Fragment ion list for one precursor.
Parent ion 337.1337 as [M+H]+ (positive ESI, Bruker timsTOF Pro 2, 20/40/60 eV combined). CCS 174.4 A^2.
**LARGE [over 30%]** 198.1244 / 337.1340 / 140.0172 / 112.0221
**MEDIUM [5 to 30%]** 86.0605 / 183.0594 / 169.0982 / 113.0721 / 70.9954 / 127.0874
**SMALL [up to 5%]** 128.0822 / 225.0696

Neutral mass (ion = [M+H]+): 337.1337 - 1.0073 = 336.1264 Da.
Only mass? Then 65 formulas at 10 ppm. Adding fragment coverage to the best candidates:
C12H21FN4O4S -1.0 ppm, 100%
C15H20N4O3S +2.4 ppm, 100%
C10H21ClN8OS +5.0 ppm, 100%
Tie-break: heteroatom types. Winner C15H20N4O3S (+2.4 ppm, RDBE 8); runner-up C12H21FN4O4S needs more element kinds.
Subformula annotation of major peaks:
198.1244 C9H16N3O2+, loss of C6H5NOS
183.0594 C8H11N2OS+, loss of C7H10N2O2
169.0982 C8H13N2O2+, loss of C7H8N2OS
140.0172 C6H6NOS+, loss of C9H15N3O2
128.0822 C5H10N3O+, loss of C10H11NO2S
127.0874 C6H11N2O+, loss of C9H10N2O2S
113.0721 C5H9N2O+, loss of C10H12N2O2S
112.0221 C5H6NS+, loss of C10H15N3O3
86.0605 C4H8NO+, loss of C11H13N3O2S
Interpreted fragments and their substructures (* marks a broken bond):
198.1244 *N1CCOC(c2nnc(C(C)C)o2)C1
140.0172 *C(=O)Cc1csc(C)n1
127.0874 *C(*)c1nnc(C(C)C)o1
113.0721 *c1nnc(C(C)C)o1
Assigned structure Cc1nc(CC(=O)N2CCOC(c3nnc(C(C)C)o3)C2)cs1; molecular formula C15H20N4O3S.
Isomeric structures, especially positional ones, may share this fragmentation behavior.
